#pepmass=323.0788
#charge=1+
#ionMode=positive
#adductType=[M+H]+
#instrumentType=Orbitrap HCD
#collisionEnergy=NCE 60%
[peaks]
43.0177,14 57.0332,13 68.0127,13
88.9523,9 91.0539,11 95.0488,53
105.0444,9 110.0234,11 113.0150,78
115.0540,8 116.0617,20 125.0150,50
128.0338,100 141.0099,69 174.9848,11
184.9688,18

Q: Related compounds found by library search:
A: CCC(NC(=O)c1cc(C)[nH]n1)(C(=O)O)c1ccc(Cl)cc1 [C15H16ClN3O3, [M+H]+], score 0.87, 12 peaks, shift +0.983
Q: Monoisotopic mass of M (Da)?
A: 322.0720
Q: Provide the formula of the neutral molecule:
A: C15H15ClN2O4
Q: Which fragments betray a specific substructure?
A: 125.0150 = chlorobenzyl
Q: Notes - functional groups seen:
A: carboxylic acid; amide; benzene ring; aryl chloride
Q: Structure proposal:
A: CCC(NC(=O)c1ncoc1C)(C(=O)O)c1ccc(Cl)cc1
